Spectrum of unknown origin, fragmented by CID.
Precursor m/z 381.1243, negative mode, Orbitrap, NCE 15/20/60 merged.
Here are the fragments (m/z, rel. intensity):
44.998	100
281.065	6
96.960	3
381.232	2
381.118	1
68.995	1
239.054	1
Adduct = [M+HCOO]-
Formula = C15H20N4O3S
Smiles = CS(=O)(=O)c1cccc(OCc2cn(C3CCNCC3)nn2)c1
